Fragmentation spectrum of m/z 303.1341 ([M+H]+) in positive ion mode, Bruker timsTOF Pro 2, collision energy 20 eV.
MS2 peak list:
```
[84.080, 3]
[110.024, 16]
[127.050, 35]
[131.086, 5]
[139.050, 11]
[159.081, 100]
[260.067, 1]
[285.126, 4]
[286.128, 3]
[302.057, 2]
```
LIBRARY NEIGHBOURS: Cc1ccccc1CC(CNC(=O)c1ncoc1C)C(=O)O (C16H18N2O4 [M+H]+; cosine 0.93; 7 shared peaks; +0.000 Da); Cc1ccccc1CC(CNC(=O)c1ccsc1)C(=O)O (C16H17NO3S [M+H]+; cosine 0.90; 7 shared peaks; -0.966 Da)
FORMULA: C16H18N2O4
FRAGMENTS: 159.081 C11H11O+; 139.050 C6H7N2O2+; 131.086 C10H11+; 127.050 C5H7N2O2+; 110.024 C5H4NO2+
NAME: 3-[(5-methyl-1,3-oxazol-4-yl)formamido]-2-[(3-methylphenyl)methyl]propanoic acid
SMILES: Cc1cccc(CC(CNC(=O)c2ncoc2C)C(=O)O)c1
